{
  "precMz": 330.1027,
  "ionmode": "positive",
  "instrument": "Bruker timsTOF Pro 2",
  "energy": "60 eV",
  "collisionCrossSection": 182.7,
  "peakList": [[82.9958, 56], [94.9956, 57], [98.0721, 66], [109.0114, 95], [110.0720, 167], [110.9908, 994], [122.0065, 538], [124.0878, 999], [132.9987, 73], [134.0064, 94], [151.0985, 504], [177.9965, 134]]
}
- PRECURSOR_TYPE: [M+H]+
- Identify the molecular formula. C15H15N5O2S
- SMILES: CCc1nnc2n1CCN(C(=O)c1cc(-c3cccs3)on1)C2
